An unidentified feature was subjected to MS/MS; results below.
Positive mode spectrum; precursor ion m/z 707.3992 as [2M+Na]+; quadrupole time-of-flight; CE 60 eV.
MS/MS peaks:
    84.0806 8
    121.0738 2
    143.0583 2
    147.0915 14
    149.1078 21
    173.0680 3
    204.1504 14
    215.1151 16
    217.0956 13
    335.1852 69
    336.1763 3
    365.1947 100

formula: C19H26N4O2
name: N-[1-(1,2-dimethyl-1H-pyrrole-3-carbonyl)azetidin-3-yl]-N-ethyl-1,2-dimethyl-1H-pyrrole-3-carboxamide
smiles: CCN(C(=O)c1ccn(C)c1C)C1CN(C(=O)c2ccn(C)c2C)C1
